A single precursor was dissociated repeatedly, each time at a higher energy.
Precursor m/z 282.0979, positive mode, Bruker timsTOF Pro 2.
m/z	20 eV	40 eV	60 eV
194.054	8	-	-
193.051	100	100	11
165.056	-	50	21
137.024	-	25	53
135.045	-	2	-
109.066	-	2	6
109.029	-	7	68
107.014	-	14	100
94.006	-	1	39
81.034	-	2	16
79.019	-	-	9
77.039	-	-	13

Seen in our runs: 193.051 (C10H9O4+) tops the low-energy scan, 107.014 (C6H3O2+) tops the high-energy scan.
Adduct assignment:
[M+H]+
Major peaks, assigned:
193.051 C10H9O4+; 165.056 C9H9O3+; 137.024 C7H5O3+; 109.029 C6H5O2+; 107.014 C6H3O2+; 77.039 C6H5+
MolecularFormula:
C13H15NO6
Translate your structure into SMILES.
COc1cc(C(=O)NCCC(=O)O)cc2c1OCCO2
